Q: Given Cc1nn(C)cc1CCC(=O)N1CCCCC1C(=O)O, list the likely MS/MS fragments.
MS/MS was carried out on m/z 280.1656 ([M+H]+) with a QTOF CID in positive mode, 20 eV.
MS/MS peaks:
mass	84.0815	109.0767	130.0869	151.0872	169.0980	234.1604	280.1662
INTENSITY	15	19	100	63	32	5	81
ann	C5H10N+	C6H9N2+	C6H12NO2+	C8H11N2O+	-	C13H20N3O+	C14H22N3O3+
CCS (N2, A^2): 162.6
